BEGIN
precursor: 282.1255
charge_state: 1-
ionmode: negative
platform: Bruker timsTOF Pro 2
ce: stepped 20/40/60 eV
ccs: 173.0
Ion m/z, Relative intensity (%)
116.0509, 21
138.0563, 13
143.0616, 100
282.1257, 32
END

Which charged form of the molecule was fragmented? [M-H]-. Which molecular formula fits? C16H17N3O2. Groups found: amide, benzene ring, pyridine. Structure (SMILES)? CC1(C(=O)NCC(=O)Nc2cnc3ccccc3c2)CC1.
